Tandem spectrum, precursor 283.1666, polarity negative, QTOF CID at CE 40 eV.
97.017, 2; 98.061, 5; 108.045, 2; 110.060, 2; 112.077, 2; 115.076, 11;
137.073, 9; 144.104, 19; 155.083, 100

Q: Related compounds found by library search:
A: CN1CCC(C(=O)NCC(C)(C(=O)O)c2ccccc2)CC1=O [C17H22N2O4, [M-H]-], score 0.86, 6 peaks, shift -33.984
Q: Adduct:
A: [M-H]-
Q: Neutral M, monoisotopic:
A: 284.1736
Q: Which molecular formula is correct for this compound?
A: C14H24N2O4
Q: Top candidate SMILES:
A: CC(C)CC(CNC(=O)C1CCN(C)C(=O)C1)C(=O)O
